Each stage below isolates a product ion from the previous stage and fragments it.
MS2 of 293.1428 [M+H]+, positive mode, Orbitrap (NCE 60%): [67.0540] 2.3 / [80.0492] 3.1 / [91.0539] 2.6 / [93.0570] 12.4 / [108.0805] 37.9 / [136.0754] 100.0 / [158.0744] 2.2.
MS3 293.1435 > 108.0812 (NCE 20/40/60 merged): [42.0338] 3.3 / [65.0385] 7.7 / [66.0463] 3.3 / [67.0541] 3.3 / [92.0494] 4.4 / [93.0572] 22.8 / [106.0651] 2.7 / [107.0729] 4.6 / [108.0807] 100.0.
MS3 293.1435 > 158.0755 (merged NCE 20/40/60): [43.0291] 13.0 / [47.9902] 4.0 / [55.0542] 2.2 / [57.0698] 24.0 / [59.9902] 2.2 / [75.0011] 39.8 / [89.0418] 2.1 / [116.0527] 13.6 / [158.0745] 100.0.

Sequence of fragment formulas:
C14H21N4OS+ -(C7H11N3OS)-> C7H10N+
C14H21N4OS+ -(C8H9NO)-> C6H12N3S+
Formula: C14H20N4OS
Smiles: Cc1cc(C)c(CNc2nc(C(C)(C)C)ns2)c(=O)[nH]1
